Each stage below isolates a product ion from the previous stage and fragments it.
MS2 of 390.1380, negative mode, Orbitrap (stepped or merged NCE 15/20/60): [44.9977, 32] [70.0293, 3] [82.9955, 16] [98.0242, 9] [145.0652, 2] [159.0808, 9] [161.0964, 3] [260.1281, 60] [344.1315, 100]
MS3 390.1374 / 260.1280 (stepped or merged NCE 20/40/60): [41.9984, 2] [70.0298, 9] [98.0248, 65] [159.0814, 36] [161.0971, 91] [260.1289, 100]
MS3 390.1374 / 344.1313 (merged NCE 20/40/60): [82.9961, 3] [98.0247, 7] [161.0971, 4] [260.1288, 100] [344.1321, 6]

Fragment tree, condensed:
C20H24NO5S-, minus C5H6O2S gives C15H18NO3-
C20H24NO5S-, minus CH2O2 gives C19H22NO3S-
Q: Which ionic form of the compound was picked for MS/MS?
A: [M+HCOO]-
Q: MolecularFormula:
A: C19H23NO3S
Q: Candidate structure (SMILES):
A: CC(O)(CNC(=O)C1(c2ccccc2)CCOCC1)c1cccs1
